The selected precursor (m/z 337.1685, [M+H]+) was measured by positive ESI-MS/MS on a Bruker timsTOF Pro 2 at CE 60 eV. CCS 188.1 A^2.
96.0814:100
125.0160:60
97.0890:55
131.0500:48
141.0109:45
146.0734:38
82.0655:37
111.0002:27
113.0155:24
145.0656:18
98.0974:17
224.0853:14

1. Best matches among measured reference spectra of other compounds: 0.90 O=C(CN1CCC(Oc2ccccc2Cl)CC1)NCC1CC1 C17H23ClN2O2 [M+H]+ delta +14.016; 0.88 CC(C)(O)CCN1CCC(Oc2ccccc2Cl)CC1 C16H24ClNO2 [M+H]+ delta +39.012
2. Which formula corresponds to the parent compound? C18H25ClN2O2
3. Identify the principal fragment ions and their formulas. 125.0160 C7H6Cl+; 97.0890 C6H11N+; 96.0814 C6H10N+
4. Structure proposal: O=C(CN1CCC(Oc2ccccc2Cl)CC1)NCC1CCC1
5. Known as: 2-[4-(2-chlorophenoxy)piperidin-1-yl]-N-(cyclobutylmethyl)acetamide
